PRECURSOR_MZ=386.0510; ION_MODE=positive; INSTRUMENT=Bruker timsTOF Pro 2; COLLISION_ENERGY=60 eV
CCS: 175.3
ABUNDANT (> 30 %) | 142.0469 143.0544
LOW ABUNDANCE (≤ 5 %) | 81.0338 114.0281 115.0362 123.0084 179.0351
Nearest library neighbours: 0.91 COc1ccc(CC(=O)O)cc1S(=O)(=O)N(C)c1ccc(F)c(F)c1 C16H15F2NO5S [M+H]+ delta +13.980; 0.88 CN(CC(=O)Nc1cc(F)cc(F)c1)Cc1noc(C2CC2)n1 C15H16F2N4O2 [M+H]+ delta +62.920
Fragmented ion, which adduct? [M+H]+
Neutral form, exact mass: 385.0432
Candidate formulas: C16H13F2NO6S (+1.5 ppm), C10H17FN5O4PS2 (-1.7 ppm), C18H10F2N3O3P (+2.4 ppm), C9H18F2NO9PS (+7.6 ppm); 180 CHNOPSFCl formulas within 10 ppm
Chemical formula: C16H13F2NO6S
Give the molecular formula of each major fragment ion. 142.0469 C7H6F2N+; 114.0281 C6H4F2+
Precursor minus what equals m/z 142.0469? C9H8O6S
Index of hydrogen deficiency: 10
Can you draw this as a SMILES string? CN(c1ccc(F)c(F)c1)S(=O)(=O)c1cc2c(c(C(=O)O)c1)OCCO2
